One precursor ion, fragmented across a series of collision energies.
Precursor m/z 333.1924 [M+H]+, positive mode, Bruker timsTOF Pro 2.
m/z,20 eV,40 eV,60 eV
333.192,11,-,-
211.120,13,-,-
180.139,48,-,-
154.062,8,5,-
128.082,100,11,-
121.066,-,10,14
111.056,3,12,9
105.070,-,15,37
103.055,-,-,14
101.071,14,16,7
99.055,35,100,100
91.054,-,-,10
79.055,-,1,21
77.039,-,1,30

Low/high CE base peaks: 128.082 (C5H10N3O+) / 99.055 (C4H7N2O+).
fragments: 211.120 C9H15N4O2+; 180.139 C11H18NO+; 128.082 C5H10N3O+; 121.066 C8H9O+; 111.056 C5H7N2O+; 105.070 C8H9+; 103.055 C8H7+; 101.071 C4H9N2O+
formula: C17H24N4O3
smiles: Cc1noc(CCNC(=O)NC(C)COc2c(C)cccc2C)n1
name: 1-[1-(2,6-dimethylphenoxy)propan-2-yl]-3-[2-(3-methyl-1,2,4-oxadiazol-5-yl)ethyl]urea
